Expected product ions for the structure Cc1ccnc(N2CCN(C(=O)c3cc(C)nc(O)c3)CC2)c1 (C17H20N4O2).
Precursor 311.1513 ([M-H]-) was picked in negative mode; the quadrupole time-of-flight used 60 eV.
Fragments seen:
strong (>30%): 108.0452 [C6H6NO-]
medium (5-30%): 199.0875 197.0270 183.0101 150.0560 [C8H8NO2-] 134.0583 133.0383 132.0347 [C7H4N2O-] 121.0530 107.0380 80.0506 [C5H6N-]
weak (<5%): 119.0514
CCS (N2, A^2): 188.7
